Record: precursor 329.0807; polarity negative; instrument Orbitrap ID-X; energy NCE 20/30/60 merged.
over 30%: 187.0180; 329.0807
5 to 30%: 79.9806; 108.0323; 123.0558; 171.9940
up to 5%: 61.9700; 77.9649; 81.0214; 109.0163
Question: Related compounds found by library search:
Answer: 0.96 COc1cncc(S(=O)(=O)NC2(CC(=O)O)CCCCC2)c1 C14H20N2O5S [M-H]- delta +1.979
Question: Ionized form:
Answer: [M-H]-
Question: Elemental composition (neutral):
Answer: C13H18N2O6S
Question: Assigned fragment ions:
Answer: 187.0180 C6H7N2O3S-; 171.9940 C5H4N2O3S-; 109.0163 C5H3NO2-; 79.9806 H2NO2S-
Question: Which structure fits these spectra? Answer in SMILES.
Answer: COc1cncc(S(=O)(=O)NCC2(C(=O)O)CCOCC2)c1
